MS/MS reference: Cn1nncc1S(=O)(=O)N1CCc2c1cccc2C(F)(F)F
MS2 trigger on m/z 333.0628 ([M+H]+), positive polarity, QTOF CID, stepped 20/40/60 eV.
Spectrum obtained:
  83.0483[5%]
  84.0562[49%] "C3H6N3+"
  109.0451[3%]
  117.0576[18%]
  119.0294[3%] "C8H4F+"
  139.0358[3%] "C8H5F2+"
  148.0180[59%]
  159.0419[3%] "C8H6F3+"
  166.0465[77%] "C9H6F2N+"
  186.0529[38%] "C9H7F3N+"
  269.1015[3%]
  333.0634[100%] "C12H12F3N4O2S+"
Collision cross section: 167.0
